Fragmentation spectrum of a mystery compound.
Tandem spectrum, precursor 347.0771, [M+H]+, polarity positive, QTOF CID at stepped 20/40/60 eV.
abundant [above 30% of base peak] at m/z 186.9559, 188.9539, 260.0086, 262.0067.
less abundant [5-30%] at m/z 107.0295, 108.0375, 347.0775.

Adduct [M+H]+ -> M = 347.0771 - 1.0073 = 346.0698 Da
Allowing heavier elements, C14H20BrFN2O2 fits at +1.7 ppm (RDBE 5).
Given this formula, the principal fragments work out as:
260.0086 C10H12BrFNO+, loss of C4H9NO
186.9559 C7H5BrF+, loss of C7H16N2O2
108.0375 C7H5F+, loss of C7H16BrN2O2
107.0295 C7H4F+, loss of C7H17BrN2O2
Give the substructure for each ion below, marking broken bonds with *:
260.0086 *CN(CCO)Cc1cc(Br)ccc1F
186.9559 *Cc1cc(Br)ccc1F
108.0375 *Cc1cc(*)ccc1F
107.0295 *Cc1cc(*)ccc1F
The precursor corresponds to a C14H20BrFN2O2 species with structure CC(C)NC(=O)CN(CCO)Cc1cc(Br)ccc1F.
